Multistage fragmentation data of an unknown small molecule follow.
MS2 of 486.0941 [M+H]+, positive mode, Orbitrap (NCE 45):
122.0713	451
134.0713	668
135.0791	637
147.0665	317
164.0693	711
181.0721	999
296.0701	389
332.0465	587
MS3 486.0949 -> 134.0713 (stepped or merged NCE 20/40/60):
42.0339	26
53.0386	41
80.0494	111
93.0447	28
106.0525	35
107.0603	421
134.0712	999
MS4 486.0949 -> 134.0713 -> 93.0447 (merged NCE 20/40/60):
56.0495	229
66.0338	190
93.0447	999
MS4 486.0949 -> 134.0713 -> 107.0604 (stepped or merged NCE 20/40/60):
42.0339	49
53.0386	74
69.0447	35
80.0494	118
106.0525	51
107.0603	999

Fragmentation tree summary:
C20H18Cl2N9O2+ -(C13H10Cl2N6O2)-> C7H8N3+ -(C2H3N)-> C5H5N2+
C20H18Cl2N9O2+ -(C13H10Cl2N6O2)-> C7H8N3+ -(CHN)-> C6H7N2+
1. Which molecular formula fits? C20H17Cl2N9O2
2. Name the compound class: Pyrimidines and pyrimidine derivatives
3. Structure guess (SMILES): Nc1nc(NCCNc2ncc(-n3ccnc3)c(-c3ccc(Cl)cc3Cl)n2)ccc1[N+](=O)[O-]
